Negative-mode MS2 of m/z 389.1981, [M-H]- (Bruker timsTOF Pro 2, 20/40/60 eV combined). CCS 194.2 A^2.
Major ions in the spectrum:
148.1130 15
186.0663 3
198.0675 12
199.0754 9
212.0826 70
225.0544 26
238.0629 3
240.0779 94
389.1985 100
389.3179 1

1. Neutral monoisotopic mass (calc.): 390.2056
2. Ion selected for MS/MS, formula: C23H25N4O2-
3. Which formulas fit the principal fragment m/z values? 240.0779 C13H10N3O2-, 225.0544 C12H7N3O2-, 212.0826 C12H10N3O-, 198.0675 C11H8N3O-, 148.1130 C10H14N-
4. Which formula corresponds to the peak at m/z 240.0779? C13H10N3O2-
5. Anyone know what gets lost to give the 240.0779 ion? C10H15N
6. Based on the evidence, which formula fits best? C23H26N4O2
7. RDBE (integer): 13
8. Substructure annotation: amide; benzene ring; pyridine; pyrimidine
9. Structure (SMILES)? Cc1nc(-c2cccnc2)[nH]c(=O)c1CCC(=O)N(C)c1ccc(C(C)C)cc1
